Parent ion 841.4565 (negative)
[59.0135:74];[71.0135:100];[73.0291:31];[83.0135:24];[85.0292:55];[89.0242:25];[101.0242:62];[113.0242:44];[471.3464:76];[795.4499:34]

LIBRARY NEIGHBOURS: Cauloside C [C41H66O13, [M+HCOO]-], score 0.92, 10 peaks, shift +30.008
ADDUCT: [M+HCOO]-
NEUTRAL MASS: 796.4609
FORMULA: C42H68O14
FRAGMENTS: 471.3464 C30H47O4-, 101.0242 C4H5O3-, 85.0292 C4H5O2-, 71.0135 C3H3O2-, 59.0135 C2H3O2-
DIAGNOSTIC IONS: 113.0242 = hexuronic-acid or hexose ring fragment; 59.0135 = acetate or sugar cross-ring ion
CLASS: Prenol lipids / Terpene glycosides
NP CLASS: Terpenoids; Triterpenoids; Oleanane triterpenoids
GROUPS: carboxylic acid, alcohol, glycoside
NAME: (3beta,5xi,9xi)-3-{[2-O-(beta-D-Glucopyranosyl)-beta-D-glucopyranosyl]oxy}-23-hydroxyolean-12-en-28-oic acid
SMILES: CC1(C)CCC2(C(=O)O)CCC3(C)C(=CCC4C5(C)CCC(OC6OC(CO)C(O)C(O)C6OC6OC(CO)C(O)C(O)C6O)C(C)(CO)C5CCC43C)C2C1
INSTRUMENT: Orbitrap ID-X
COLLISION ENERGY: merged NCE 15/20/60
